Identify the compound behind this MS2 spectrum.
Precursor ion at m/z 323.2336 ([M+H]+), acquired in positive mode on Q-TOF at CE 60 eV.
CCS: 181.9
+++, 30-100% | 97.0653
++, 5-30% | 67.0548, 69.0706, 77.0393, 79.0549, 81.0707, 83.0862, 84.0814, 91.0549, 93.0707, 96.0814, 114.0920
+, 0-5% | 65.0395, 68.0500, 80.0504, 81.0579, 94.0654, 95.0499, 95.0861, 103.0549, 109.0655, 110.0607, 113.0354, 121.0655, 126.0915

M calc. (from [M+H]+): 323.2336 - 1.0073 = 322.2263 Da
Formula: C18H30N2O3, +2.1 ppm, RDBE 5 (one of 15 candidates at 10 ppm).
Key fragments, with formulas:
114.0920 C6H12NO+, loss of C12H19NO2
97.0653 C6H9O+, loss of C12H22N2O2
93.0707 C7H9+, loss of C11H22N2O3
91.0549 C7H7+, loss of C11H24N2O3
84.0814 C5H10N+, loss of C13H21NO3
79.0549 C6H7+, loss of C12H24N2O3
77.0393 C6H5+, loss of C12H26N2O3
69.0706 C5H9+, loss of C13H22N2O3
67.0548 C5H7+, loss of C13H24N2O3
Annotation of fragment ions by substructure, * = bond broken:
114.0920 *NC(*)C1CCOCC1
97.0653 *C(*)C1CCOCC1
The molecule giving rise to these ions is CC1CCCC(CN2C(=O)CC(C3CCOCC3)NC2=O)C1C (C18H30N2O3).
Can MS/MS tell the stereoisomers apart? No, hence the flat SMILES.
